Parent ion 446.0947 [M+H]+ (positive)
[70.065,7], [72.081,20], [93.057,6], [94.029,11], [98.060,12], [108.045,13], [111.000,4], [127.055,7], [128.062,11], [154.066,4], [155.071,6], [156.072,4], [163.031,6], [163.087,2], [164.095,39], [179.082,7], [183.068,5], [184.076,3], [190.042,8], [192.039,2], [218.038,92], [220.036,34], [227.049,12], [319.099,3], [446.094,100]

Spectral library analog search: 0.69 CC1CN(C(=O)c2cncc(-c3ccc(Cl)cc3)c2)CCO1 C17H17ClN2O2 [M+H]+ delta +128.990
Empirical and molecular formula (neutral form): C21H20ClN3O4S
What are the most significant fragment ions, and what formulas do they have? 218.038 C10H8N3OS+; 108.045 C6H6NO+; 98.060 C5H8NO+; 94.029 C5H4NO+; 72.081 C4H10N+
Any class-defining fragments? 70.065 = pyrrolinium (proline/pyrrolidine immonium)
What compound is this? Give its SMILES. c1(Oc2ccc(NS(=O)(=O)c3c[nH]c(C(=O)N4CCCC4)c3)cc2)ccccc1Cl
MS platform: Bruker timsTOF Pro 2
Energy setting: stepped 20/40/60 eV
CCS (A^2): 201.6
